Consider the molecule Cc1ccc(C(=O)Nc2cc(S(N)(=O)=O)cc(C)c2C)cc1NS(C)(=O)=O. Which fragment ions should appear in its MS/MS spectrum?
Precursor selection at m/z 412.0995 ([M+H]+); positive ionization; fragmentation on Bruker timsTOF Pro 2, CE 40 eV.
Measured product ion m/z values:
s [30-100%] at m/z 268.1204; 267.1131; 253.0976; 240.1237; 239.1180; 225.1024.
m [5-30%] at m/z 252.1054; 251.1139; 241.1173; 224.0997; 214.0864; 212.0378; 134.0605; 106.0654; 105.0577.
w [0-5%] at m/z 249.1022; 235.0870; 223.0999; 221.1071; 133.0527.
